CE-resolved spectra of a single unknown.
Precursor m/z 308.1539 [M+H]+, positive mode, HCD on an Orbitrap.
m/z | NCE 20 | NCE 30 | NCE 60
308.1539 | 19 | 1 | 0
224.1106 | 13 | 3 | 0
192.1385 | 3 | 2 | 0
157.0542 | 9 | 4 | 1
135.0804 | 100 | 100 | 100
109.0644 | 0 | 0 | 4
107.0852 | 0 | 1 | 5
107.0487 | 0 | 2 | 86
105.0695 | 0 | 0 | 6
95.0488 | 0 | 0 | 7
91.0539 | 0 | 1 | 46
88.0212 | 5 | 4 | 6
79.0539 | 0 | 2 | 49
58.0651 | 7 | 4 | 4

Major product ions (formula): 224.1106 C12H18NOS+; 135.0804 C9H11O+; 107.0487 C7H7O+; 91.0539 C7H7+; 79.0539 C6H7+
Provide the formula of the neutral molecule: C14H21N5OS
What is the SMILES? CCOc1cccc(CNCCCSc2nnnn2C)c1
Give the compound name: N-(3-ethoxybenzyl)-N-{3-[(1-methyl-1H-tetraazol-5-yl)sulfanyl]propyl}amine
